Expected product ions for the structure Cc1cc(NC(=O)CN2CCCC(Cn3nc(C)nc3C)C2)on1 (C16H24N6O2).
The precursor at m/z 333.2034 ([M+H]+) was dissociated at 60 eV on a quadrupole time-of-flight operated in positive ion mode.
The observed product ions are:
mz,intensity
79.0542,9
81.0700,11
82.0289,16
82.0653,18
84.0443,8
94.0649,16
95.0728,14
96.0808,8
108.0811,8
110.0967,100
136.0873,22
164.1185,21
